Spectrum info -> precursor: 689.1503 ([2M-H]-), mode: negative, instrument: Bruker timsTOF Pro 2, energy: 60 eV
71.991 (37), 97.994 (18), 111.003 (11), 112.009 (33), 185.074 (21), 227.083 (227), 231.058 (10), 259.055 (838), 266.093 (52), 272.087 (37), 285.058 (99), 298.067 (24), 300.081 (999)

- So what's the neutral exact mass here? 345.0783
- Best-fit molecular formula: C16H15N3O4S
- Notes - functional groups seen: carboxylic acid, amide, lactam, benzene ring, thiazole
- Identify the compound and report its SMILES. CN1C(=O)CCc2cc(C(=O)NCc3nc(C(=O)O)cs3)ccc21
